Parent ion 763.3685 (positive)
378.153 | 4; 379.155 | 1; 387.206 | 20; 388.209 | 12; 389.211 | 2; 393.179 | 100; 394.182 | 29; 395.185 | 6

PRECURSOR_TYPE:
[2M+Na]+
State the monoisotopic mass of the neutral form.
370.1893
What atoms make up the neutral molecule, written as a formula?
C21H26N2O4
Fragment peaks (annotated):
393.179 C21H26N2NaO4+
Determine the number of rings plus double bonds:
10
MS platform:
Bruker timsTOF Pro 2
Which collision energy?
60 eV
CCS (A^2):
266.7
